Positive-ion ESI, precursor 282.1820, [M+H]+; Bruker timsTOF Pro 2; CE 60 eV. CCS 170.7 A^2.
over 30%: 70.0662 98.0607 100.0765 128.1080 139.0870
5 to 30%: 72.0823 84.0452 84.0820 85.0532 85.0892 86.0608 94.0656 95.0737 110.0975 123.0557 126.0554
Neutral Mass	281.1739
Precursor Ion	C14H24N3O3+
Fragments	139.0870 C7H11N2O+; 98.0607 C5H8NO+; 70.0662 C4H8N+
Diagnostic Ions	100.0765 = methylene-morpholinium
Formula	C14H23N3O3
Rdbe	5
Groups	amide, morpholine
Smiles	c1(N(C)CC(=O)N2CC(C)OC(C)C2)c(C)noc1C
